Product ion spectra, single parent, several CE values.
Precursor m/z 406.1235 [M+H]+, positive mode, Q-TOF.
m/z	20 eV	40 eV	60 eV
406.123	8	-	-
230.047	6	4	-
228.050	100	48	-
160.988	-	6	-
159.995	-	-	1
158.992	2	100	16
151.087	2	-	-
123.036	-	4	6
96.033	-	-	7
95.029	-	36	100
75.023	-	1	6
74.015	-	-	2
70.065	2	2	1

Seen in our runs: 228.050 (C10H11FNO2S+) tops the low-energy scan, 95.029 (C6H4F+) tops the high-energy scan.
- Main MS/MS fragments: 228.050 C10H11FNO2S+, 158.992 C6H4FO2S+, 95.029 C6H4F+
- Which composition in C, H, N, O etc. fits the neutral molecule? C19H20FN3O4S
- In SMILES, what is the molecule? c1cc(NC(C)=O)ccc1NC(=O)C1CCCN1S(=O)(=O)c1ccc(F)cc1
